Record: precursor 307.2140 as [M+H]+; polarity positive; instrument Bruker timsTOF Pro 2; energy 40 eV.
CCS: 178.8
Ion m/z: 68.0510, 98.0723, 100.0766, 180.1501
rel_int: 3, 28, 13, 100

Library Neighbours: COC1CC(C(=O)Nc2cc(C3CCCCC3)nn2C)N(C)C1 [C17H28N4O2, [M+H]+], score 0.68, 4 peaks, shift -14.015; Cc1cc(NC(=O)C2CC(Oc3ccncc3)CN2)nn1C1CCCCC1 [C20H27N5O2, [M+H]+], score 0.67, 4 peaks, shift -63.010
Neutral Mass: 306.2056
Candidate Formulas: C13H27FN4O3 (0.0 ppm), C9H26N10S (+1.5 ppm), C14H31N2O3P (-1.7 ppm), C16H26N4O2 (+3.7 ppm); 12 CHNOPSFCl formulas within 10 ppm
Formula: C16H26N4O2
Smiles: COC1CNC(C(=O)Nc2cc(C3CCCCC3)nn2C)C1
Name: (2S,4S)-N-(3-cyclohexyl-1-methyl-1H-pyrazol-5-yl)-4-methoxypyrrolidine-2-carboxamide
